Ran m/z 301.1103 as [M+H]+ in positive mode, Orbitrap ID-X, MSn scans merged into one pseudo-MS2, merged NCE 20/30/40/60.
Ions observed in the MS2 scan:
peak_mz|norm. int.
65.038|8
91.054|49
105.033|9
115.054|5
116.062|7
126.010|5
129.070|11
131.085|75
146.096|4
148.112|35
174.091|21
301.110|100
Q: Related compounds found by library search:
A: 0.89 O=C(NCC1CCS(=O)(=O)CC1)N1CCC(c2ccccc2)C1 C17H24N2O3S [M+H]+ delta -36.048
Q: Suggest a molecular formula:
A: C17H17ClN2O
Q: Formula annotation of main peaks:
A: 148.112 C10H14N+; 131.085 C10H11+; 91.054 C7H7+
Q: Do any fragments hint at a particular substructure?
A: 91.054 = benzyl/tropylium
Q: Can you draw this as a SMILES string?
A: O=C(Nc1ccc(Cl)cc1)N1CCC(c2ccccc2)C1
